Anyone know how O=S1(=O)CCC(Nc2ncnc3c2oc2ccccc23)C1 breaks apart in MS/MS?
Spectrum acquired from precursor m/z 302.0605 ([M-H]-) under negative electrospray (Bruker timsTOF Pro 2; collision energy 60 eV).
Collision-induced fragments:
intense (above 30% of base peak)	63.9613 / 78.9850 / 118.0293 / 183.0567 / 184.0516
moderate (5-30%)	66.0084 / 157.0410 / 182.0482
